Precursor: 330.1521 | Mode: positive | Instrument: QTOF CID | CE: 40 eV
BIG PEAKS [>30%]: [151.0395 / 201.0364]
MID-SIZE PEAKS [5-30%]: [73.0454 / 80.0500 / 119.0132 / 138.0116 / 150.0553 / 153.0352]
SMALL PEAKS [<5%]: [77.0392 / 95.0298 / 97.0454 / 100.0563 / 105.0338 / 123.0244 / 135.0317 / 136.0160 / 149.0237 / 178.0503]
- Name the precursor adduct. [M+H]+
- Which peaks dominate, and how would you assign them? 201.0364 C9H7F2O3+, 153.0352 C8H6FO2+, 151.0395 C8H7O3+, 138.0116 C7H3FO2+, 119.0132 C7H3O2+
- If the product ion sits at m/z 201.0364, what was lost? C7H15NO
- So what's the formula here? C16H21F2NO4
- Output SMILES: COc1cccc(C(=O)NC2CC(OC(C)C)C2)c1OC(F)F
